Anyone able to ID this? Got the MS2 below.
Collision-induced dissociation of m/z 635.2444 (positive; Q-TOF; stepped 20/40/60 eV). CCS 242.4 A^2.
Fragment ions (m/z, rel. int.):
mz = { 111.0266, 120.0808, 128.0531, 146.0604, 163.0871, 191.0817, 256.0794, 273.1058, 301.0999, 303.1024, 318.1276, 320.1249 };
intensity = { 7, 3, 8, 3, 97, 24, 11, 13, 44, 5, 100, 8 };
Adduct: [2M+H]+
Formula: C16H19N3O2S
Smiles: CC(Nc1cccc(C(N)=O)c1)C(=O)NCCc1cccs1
Name: 3-[(1-{[2-(thiophen-2-yl)ethyl]carbamoyl}ethyl)amino]benzamide
